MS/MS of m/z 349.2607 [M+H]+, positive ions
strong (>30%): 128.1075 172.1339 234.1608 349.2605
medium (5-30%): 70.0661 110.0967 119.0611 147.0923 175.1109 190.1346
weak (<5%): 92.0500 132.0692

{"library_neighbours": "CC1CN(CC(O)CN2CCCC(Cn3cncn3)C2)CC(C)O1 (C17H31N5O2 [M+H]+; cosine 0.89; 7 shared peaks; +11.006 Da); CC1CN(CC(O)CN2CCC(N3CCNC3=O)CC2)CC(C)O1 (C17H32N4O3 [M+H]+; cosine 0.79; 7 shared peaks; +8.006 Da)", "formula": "C19H32N4O2", "fragments": "234.1608 C13H20N3O+; 190.1346 C11H16N3+; 172.1339 C9H18NO2+; 147.0923 C9H11N2+; 128.1075 C7H14NO+; 119.0611 C7H7N2+; 110.0967 C7H12N+; 70.0661 C4H8N+", "groups": "alcohol, tertiary amine, pyridine, piperazine, morpholine", "smiles": "Cc1ccncc1N1CCN(CC(O)CN2CC(C)OC(C)C2)CC1", "instrument": "Bruker timsTOF Pro 2", "collision_energy": "20/40/60 eV combined", "ccs": "187.7"}
